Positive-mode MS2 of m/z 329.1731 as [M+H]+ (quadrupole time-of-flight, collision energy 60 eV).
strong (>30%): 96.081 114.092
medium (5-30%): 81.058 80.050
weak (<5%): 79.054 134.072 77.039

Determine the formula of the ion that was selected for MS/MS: C16H21N6O2+
Which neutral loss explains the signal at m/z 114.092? C10H9N5O
Elemental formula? C16H20N6O2
Any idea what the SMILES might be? Cc1cc(C)n2ncc(-c3noc(C4(C)CC(O)CN4C)n3)c2n1
